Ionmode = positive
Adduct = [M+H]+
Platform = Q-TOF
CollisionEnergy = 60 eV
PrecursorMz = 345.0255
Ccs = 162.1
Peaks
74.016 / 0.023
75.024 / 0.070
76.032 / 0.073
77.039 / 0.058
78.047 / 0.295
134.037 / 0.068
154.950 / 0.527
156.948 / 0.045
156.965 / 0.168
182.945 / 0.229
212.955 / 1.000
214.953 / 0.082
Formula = C13H14BrFN2O3
Smiles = O=C(N)C1CC(F)CN1Cc1cc2c(cc1Br)OCO2
